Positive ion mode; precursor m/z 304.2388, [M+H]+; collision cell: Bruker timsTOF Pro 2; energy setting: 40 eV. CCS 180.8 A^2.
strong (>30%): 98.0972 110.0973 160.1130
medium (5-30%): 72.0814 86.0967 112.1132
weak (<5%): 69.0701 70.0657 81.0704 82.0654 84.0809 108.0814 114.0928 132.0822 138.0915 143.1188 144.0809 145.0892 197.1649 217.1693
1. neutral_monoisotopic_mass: 303.2311
2. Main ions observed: 160.1130 C11H14N+; 110.0973 C7H12N+; 98.0972 C6H12N+; 86.0967 C5H12N+; 72.0814 C4H10N+
3. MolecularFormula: C18H29N3O
4. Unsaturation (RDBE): 6
5. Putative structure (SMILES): CCCNC(=O)C(C)N1CCC(Nc2ccc(C)cc2)CC1
